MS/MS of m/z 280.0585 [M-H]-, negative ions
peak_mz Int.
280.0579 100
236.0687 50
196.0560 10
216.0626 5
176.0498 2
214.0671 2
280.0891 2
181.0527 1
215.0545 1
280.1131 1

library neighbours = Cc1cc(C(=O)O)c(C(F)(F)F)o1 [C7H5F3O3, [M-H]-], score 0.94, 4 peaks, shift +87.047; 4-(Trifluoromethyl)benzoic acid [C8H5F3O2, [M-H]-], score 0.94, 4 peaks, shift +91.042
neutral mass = 281.0664
formula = C14H10F3NO2
precursor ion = C14H9F3NO2-
fragments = 236.0687 C13H9F3N-; 216.0626 C13H8F2N-; 196.0560 C13H7FN-
rdbe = 9
smiles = O=C(O)c1ccc(Nc2ccc(C(F)(F)F)cc2)cc1
instrument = Orbitrap ID-X
collision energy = merged NCE 20/45/60
